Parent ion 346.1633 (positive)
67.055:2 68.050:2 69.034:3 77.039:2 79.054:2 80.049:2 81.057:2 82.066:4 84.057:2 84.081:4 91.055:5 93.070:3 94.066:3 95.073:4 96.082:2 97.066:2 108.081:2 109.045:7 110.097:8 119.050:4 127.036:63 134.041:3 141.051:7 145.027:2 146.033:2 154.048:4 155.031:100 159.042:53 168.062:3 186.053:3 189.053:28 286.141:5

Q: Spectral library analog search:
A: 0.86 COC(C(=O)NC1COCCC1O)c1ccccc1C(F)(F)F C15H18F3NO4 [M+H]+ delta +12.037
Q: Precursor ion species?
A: [M+H]+
Q: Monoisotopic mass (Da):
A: 345.1552
Q: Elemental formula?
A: C17H22F3NO3
Q: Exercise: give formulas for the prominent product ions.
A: 286.141 C15H19F3NO+; 189.053 C9H8F3O+; 159.042 C8H6F3+; 141.051 C8H7F2+; 119.050 C8H7O+; 110.097 C7H12N+; 109.045 C7H6F+; 82.066 C5H8N+
Q: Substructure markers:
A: 84.081 = tetrahydropyridinium (piperidine type)
Q: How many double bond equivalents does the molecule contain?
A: 6
Q: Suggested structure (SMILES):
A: COC(=O)C(c1ccccc1C(F)(F)F)N1CCC(C(C)O)CC1
Q: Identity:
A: methyl 2-[4-(1-hydroxyethyl)piperidin-1-yl]-2-[2-(trifluoromethyl)phenyl]acetate
Q: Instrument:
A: Bruker timsTOF Pro 2
Q: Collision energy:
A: 60 eV
Q: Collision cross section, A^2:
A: 172.2
